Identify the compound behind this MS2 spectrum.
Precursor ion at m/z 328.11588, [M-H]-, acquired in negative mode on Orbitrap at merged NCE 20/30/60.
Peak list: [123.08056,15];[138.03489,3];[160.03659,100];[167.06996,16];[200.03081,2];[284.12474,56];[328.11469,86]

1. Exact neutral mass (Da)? 329.1239
2. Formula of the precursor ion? C16H17F3NO3-
3. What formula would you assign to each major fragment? 284.12474 C15H17F3NO-; 160.03659 C7H5F3N-; 123.08056 C8H11O-
4. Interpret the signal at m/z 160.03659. C7H5F3N-
5. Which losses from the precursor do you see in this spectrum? CO2 (carbon dioxide) to 284.12474
6. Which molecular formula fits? C16H18F3NO3
7. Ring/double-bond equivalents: 7
8. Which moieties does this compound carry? carboxylic acid, amide, benzene ring, trifluoromethyl
9. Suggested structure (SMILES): O=C(O)CC1(CC(=O)Nc2ccc(C(F)(F)F)cc2)CCCC1
